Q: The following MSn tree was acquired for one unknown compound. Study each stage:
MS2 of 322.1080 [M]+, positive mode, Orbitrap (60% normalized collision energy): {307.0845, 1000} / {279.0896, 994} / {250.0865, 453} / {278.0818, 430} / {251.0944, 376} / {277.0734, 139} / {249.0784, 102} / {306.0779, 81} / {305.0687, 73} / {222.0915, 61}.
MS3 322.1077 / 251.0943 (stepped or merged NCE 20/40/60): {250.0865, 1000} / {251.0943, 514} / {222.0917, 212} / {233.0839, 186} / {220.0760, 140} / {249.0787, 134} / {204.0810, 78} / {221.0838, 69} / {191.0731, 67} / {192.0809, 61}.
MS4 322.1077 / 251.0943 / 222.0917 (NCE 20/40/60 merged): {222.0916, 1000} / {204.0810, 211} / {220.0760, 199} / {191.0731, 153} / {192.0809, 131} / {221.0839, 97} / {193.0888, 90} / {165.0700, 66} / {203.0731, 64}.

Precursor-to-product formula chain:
C19H16NO4+, minus C3H3O2 gives C16H13NO2+, minus CHO gives C15H12NO+
1. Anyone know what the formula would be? C19H16NO4+
2. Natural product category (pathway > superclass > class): Alkaloids / Tyrosine alkaloids / Protoberberine alkaloids
3. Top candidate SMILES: COc1cc2c(cc1O)CC[n+]1cc3c4c(ccc3cc1-2)OCO4
4. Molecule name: Groenlandicine
